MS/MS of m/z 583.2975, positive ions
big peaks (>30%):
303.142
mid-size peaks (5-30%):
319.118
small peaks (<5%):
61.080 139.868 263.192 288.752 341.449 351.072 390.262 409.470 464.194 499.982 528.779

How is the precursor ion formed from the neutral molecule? [2M+Na]+
What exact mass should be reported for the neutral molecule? 280.1535
Candidate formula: C13H20N4O3
Formula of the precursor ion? C26H40N8NaO6+
MS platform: Bruker timsTOF Pro 2
Which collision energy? 40 eV
CCS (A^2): 219.3
